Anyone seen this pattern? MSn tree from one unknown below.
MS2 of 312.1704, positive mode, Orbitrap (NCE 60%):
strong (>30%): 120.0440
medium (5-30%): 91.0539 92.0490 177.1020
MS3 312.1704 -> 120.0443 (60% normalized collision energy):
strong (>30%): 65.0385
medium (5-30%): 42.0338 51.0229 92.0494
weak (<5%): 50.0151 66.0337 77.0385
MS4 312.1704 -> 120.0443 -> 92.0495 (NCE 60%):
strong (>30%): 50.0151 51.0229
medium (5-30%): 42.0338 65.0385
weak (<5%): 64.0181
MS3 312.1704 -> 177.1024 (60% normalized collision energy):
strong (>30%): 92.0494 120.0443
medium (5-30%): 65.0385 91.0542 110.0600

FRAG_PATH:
C18H22N3O2+ -(C11H16N2O)-> C7H6NO+ -(CO)-> C6H6N+
C18H22N3O2+ -(C8H9NO)-> C10H13N2O+
{"adduct": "[M+H]+", "formula": "C18H21N3O2", "smiles": "c1cccc(CC(=O)NCCCNC(=O)c2ccc(C)nc2)c1"}
